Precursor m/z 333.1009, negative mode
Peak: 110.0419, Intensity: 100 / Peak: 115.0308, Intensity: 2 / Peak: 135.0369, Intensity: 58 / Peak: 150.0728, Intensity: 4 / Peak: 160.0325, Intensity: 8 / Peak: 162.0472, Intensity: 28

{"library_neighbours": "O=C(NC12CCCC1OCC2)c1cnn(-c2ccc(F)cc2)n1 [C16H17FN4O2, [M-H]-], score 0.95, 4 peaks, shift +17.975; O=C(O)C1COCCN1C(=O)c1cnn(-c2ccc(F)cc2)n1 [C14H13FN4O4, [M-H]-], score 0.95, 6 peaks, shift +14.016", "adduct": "[M-H]-", "neutral_mass": "334.1077", "candidate_formulas": "C15H15FN4O4 (+1.3 ppm), C15H23FO3S2 (+2.7 ppm), C10H24ClFN4OS2 (+5.3 ppm), C9H17F3N4O6 (-5.5 ppm), C9H24FN4O2PS2 (+5.8 ppm); 78 CHNOPSFCl formulas within 10 ppm", "formula": "C15H15FN4O4", "rdbe": "10", "smiles": "O=C(O)CC1CN(C(=O)c2cnn(-c3ccc(F)cc3)n2)CCO1", "instrument": "Bruker timsTOF Pro 2", "collision_energy": "40 eV", "ccs": "174.0"}
